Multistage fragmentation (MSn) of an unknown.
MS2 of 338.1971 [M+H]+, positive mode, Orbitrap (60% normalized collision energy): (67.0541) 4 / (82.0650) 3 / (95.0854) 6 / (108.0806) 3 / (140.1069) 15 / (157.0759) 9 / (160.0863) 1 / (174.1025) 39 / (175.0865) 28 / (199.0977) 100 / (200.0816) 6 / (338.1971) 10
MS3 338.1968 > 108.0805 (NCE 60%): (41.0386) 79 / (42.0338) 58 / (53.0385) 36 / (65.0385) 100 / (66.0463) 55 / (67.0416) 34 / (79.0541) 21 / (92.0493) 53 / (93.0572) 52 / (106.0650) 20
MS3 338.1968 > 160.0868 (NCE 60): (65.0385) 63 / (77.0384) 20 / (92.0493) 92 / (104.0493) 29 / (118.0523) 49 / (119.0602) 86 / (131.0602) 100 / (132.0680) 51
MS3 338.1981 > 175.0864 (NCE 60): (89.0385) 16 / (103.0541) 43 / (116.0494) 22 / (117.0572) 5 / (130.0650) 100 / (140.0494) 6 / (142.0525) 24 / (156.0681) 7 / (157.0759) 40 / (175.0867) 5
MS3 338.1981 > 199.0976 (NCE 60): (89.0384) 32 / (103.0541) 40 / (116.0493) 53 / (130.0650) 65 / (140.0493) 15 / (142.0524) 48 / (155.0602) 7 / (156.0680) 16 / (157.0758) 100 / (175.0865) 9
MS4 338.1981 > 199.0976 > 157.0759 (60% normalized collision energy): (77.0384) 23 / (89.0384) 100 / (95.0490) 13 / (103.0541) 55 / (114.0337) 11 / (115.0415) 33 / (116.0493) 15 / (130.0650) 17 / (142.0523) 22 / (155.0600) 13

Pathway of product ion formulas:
C19H24N5O+ -(C10H14N2O)-> C9H10N3+
Best-fit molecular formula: C19H23N5O
What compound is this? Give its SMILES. Cc1nc(Nc2nc(=O)cc(CCC(C)C)[nH]2)nc2c(C)cccc12
